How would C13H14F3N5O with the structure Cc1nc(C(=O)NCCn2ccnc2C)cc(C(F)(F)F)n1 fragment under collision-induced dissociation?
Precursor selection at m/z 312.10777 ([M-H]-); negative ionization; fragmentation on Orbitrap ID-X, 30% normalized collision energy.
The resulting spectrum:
ABUNDANT (>30%): m/z 81.04518 [C4H5N2-]	161.03233 [C6H4F3N2-]
LESS ABUNDANT (5-30%): m/z 312.10675 [C13H13F3N5O-]	230.05362	179.04282	120.00594	41.99802 [CNO-]
LOW ABUNDANCE (<5%): m/z 99.99979	134.02150
